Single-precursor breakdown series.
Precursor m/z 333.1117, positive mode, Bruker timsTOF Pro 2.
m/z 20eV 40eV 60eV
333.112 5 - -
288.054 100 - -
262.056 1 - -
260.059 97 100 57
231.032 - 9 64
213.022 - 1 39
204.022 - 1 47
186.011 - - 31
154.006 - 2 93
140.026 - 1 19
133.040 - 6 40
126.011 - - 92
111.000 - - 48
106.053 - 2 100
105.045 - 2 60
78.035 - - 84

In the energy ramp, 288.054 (C14H11ClN3O2+) starts as the base peak and 106.053 (C6H6N2+) ends as it.
Which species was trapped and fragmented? [M+H]+
Write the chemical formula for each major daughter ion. 288.054 C14H11ClN3O2+; 260.059 C13H11ClN3O+; 231.032 C12H8ClN2O+; 213.022 C12H6ClN2+; 154.006 C7H5ClNO+; 133.040 C7H5N2O+; 126.011 C6H5ClN+; 111.000 C6H4Cl+
Elemental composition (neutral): C16H17ClN4O2
Name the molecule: N-(3-chlorophenyl)-6-{[(ethylcarbamoyl)methyl]amino}pyridine-3-carboxamide
Proposed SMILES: C(C)NC(=O)CNc1ccc(C(=O)Nc2cccc(Cl)c2)cn1
